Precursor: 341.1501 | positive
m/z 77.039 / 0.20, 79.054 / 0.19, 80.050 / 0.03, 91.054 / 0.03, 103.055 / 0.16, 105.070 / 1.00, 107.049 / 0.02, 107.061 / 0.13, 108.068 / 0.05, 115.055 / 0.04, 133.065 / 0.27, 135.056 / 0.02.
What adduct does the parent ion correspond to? [M+H]+. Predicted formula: C19H20N2O4. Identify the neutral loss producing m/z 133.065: C10H12N2O3. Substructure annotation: amide, carbamate, benzene ring. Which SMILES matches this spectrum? c12ccccc1OCCC2C(=O)Nc1ccc(NC(=O)OCC)cc1. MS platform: Bruker timsTOF Pro 2. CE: 60 eV. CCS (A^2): 188.2.
